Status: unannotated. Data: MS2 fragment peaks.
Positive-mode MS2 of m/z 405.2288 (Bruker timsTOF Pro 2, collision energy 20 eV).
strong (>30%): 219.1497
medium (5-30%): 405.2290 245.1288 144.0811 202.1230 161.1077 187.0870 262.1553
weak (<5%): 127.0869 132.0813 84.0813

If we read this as [M+H]+, the neutral should be 405.2288 - 1.0073 = 404.2215 Da.
Neutral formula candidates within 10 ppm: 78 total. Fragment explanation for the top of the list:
C24H28N4O2 +0.7 ppm, 100%
C14H26F2N10O2 +1.7 ppm, 96%
C21H29FN4O3 -2.1 ppm, 100%
C22H33N2O3P -3.4 ppm, 96%
C23H33ClN2O2 -3.8 ppm, 96%
Rather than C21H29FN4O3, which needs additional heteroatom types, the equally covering C24H28N4O2 is selected (+0.7 ppm, RDBE 13).
Interpreting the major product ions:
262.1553 C14H20N3O2+, loss of C10H9N
245.1288 C14H17N2O2+, loss of C10H12N2
219.1497 C13H19N2O+, loss of C11H10N2O
202.1230 C13H16NO+, loss of C11H13N3O
187.0870 C11H11N2O+, loss of C13H18N2O
161.1077 C10H13N2+, loss of C14H16N2O2
144.0811 C10H10N+, loss of C14H19N3O2
The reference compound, O=C(NCCc1cc2ccccc2[nH]1)NC1CCCN(C(=O)Cc2ccccc2)C1, has the formula C24H28N4O2.
